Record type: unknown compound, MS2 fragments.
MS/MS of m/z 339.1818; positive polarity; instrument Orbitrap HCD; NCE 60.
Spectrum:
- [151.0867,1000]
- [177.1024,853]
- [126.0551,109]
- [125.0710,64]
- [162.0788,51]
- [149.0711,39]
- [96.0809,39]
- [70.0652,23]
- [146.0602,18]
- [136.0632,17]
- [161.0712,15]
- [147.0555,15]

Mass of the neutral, [M+H]+ basis: 339.1818 - 1.0073 = 338.1745 Da
Filtering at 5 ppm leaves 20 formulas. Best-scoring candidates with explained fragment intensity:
C19H22N4O2 +0.7 ppm, 100%
C16H23FN4O3 -2.6 ppm, 100%
C17H27N2O3P -4.2 ppm, 100%
Result: C19H22N4O2 (+0.7 ppm, RDBE 11). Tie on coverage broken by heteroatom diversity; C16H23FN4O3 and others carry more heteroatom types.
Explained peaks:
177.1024 C10H13N2O+, loss of C9H10N2O
162.0788 C9H10N2O+, loss of C10H13N2O
151.0867 C8H11N2O+, loss of C11H12N2O
149.0711 C8H9N2O+, loss of C11H14N2O
125.0710 C6H9N2O+, loss of C13H14N2O
96.0809 C6H10N+, loss of C13H13N3O2
Candidate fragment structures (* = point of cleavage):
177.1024 *CCN(CC*)c1cc(OC)ccn1
125.0710 *N(*)c1cc(OC)ccn1
This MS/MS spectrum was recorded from COc1ccnc(N2CCN(C(C)c3nc4ccccc4o3)CC2)c1, which has the formula C19H22N4O2.
